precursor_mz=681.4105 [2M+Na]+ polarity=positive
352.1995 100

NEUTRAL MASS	329.2103
FORMULA	C19H27N3O2
FRAGMENTS	352.1995 C19H27N3NaO2+
INSTRUMENT	Bruker timsTOF Pro 2
COLLISION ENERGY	20 eV
CCS	251.0
